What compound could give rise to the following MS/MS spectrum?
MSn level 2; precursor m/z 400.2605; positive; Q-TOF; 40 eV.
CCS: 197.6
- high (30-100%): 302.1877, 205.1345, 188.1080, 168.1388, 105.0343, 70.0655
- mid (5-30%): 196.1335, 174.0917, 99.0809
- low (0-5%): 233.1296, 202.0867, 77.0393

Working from [M+H]+: M = 400.2605 - 1.0073 = 399.2532 Da.
At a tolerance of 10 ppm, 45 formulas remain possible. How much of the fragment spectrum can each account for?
C16H33N9OS +0.9 ppm, 100%
C23H33N3O3 +2.6 ppm, 100%
C18H34ClN7O +4.7 ppm, 90%
C16H30FN9O2 +6.4 ppm, 99%
Parsimony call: C23H33N3O3 (+2.6 ppm, RDBE 9) beats C16H33N9OS, which covers the fragments equally but needs more heteroatom kinds.
MS2 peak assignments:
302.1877 C17H24N3O2+, loss of C6H10O
205.1345 C12H17N2O+, loss of C11H17NO2
168.1388 C10H18NO+, loss of C13H16N2O2
105.0343 C7H5O+, loss of C16H29N3O2; benzoyl
70.0655 C4H8N+, loss of C19H26N2O3; pyrrolinium (proline/pyrrolidine immonium)
Likely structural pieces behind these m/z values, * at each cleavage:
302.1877 *N1CCCC1C(=O)NC1CCN(C(=O)c2ccccc2)CC1
205.1345 *NC1CCN(C(=O)c2ccccc2)CC1
168.1388 *C1CCCN1C(=O)CC(C)(C)C
105.0343 *C(=O)c1ccccc1
Annotation: CC(C)(C)CC(=O)N1CCCC1C(=O)NC1CCN(C(=O)c2ccccc2)CC1, C23H33N3O3
